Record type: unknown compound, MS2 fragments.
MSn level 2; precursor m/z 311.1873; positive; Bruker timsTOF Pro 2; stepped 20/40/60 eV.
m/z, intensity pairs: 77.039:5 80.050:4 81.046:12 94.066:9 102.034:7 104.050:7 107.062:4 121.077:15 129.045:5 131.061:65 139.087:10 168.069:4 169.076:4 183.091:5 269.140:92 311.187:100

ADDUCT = [M+H]+
FORMULA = C18H22N4O
SMILES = CC(C)n1cc(C2CN(c3ccc(C#N)cc3)CC2CO)cn1
